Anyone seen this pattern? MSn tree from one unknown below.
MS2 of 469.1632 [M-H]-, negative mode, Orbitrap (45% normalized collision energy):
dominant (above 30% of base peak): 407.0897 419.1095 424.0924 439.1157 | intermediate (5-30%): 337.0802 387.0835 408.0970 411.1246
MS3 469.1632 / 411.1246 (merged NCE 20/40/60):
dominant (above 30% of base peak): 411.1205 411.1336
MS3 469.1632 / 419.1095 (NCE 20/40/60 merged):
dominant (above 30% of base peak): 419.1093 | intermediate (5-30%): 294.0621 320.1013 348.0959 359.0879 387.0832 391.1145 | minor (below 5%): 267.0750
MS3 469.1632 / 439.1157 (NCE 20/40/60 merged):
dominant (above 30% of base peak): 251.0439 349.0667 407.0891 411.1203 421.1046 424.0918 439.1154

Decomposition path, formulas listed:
C22H22FN6O5-, minus C3H6O gives C19H16FN6O4-
C22H22FN6O5-, minus C2H7F gives C20H15N6O5-
C22H22FN6O5-, minus C2H6 gives C20H16FN6O5-
1. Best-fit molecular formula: C22H23FN6O5
2. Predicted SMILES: COc1cc(Nc2ncc(F)c(Nc3ccc4c(n3)NC(=O)C(C)(C)O4)n2)cc(OC)c1OC
